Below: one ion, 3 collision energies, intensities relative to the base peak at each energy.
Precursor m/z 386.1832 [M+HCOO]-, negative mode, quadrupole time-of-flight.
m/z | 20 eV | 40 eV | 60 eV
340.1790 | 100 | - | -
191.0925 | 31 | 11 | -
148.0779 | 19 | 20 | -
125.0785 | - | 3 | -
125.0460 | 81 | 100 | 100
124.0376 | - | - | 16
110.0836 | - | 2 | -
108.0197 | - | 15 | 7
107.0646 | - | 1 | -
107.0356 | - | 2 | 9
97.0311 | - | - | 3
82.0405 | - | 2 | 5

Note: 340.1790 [C18H22N5O2-] is the top peak at low CE, replaced by 125.0460 [C4H5N4O-] once the energy is high.
FRAGMENTS: 340.1790 C18H22N5O2-; 191.0925 C9H11N4O-; 148.0779 C9H10NO-; 125.0460 C4H5N4O-; 108.0197 C4H2N3O-
FORMULA: C18H23N5O2
SMILES: c1(C(N)=O)ncn(C2CCN(C(=O)c3ccccc3CC)CC2)c1N
